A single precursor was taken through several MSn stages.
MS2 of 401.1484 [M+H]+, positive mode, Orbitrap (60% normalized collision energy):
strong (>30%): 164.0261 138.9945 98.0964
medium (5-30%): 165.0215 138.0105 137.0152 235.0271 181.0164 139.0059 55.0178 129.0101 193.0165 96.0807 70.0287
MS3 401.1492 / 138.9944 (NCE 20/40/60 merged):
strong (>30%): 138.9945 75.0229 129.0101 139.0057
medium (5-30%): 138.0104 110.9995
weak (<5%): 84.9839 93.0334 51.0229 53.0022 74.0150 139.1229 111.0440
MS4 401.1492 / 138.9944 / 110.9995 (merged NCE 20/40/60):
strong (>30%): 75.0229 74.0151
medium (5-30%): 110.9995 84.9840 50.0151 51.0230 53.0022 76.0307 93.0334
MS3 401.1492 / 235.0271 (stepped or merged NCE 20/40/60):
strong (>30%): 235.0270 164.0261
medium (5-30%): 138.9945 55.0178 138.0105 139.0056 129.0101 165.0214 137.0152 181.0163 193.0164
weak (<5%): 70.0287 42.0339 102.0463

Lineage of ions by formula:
C19H22ClN6O2+, minus C8H14N4 gives C11H8ClN2O2+
{"formula": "C19H21ClN6O2", "smiles": "O=C(CCc1nnc(-c2ccc(Cl)cc2)o1)N1CCC(Cn2ccnn2)CC1"}
